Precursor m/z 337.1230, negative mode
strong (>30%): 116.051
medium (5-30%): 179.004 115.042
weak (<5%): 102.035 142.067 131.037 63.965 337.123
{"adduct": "[M-H]-", "neutral_mass": "338.1300", "candidate_formulas": "C16H22N2O4S (+0.7 ppm), C9H17ClF2N10 (+2.5 ppm), C13H23FN2O5S (-2.6 ppm), C13H21ClF2N4O2 (-5.4 ppm), C8H21ClF2N6O4 (+6.5 ppm); 67 CHNOPSFCl formulas within 10 ppm", "formula": "C16H22N2O4S", "precursor_ion": "C16H21N2O4S-", "fragments": "179.004 C8H5NO2S-; 116.051 C8H6N-; 102.035 C7H4N-", "smiles": "COCC1CN(S(=O)(=O)Cc2cccc(C#N)c2)CC(C)(C)O1", "instrument": "Bruker timsTOF Pro 2", "collision_energy": "40 eV", "ccs": "179.8"}
